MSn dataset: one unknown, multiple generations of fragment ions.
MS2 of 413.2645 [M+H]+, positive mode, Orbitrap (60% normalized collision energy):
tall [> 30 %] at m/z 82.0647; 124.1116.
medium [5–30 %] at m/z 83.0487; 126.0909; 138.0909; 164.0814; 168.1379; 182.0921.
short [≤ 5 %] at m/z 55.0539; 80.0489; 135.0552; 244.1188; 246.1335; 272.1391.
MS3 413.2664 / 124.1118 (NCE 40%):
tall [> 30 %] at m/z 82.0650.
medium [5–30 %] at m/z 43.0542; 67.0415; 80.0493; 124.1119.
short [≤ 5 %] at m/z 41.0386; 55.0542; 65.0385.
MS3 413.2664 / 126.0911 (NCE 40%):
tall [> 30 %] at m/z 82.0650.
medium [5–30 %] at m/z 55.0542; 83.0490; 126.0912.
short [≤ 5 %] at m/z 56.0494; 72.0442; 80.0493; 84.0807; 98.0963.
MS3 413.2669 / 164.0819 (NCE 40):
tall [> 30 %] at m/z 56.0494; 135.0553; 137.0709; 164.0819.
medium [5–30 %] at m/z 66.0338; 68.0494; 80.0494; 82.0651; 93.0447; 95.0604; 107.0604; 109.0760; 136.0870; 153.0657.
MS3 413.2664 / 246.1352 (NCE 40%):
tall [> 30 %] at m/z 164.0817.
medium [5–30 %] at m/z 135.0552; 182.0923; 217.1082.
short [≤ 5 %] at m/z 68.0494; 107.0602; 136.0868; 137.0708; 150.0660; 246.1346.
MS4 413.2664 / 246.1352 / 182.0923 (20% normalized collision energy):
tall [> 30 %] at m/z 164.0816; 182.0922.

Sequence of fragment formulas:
C22H33N6O2+, minus C14H19N5O2 gives C8H14N+
C22H33N6O2+, minus C15H21N5O gives C7H12NO+
C22H33N6O2+, minus C14H23N3O gives C8H10N3O+
C22H33N6O2+, minus C10H17NO gives C12H16N5O+
1. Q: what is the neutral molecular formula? C22H32N6O2
2. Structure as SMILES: CC(C)N1CCC(CC(=O)N2CCc3c(c(-c4nc(C5CC5)no4)nn3C)C2)CC1
